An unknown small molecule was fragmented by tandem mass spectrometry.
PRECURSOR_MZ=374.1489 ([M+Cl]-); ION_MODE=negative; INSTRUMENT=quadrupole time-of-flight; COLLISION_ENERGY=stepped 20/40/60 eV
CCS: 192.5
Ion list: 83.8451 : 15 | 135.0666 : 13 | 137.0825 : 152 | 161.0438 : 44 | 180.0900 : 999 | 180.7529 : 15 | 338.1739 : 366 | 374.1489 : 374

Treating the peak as [M+Cl]- leaves a neutral of 374.1489 - 34.9694 = 339.1795 Da.
Mass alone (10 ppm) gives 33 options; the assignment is C17H21N7O, error -3.7 ppm, RDBE 11.
MS2 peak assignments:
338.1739 C17H20N7O-, loss of hydrogen chloride (ClH)
180.0900 C7H10N5O-, loss of C10H11ClN2
137.0825 C6H9N4-, loss of C11H12ClN3O
Pieces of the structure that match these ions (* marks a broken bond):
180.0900 *N1Cc2nnc(C)n2CC1C(N)=O
137.0825 *C1Cn2c(C)nnc2CN1*
Solution: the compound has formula C17H21N7O and SMILES Cc1nnc2n1CC(C(N)=O)N(CCc1nc3ccccc3n1C)C2.
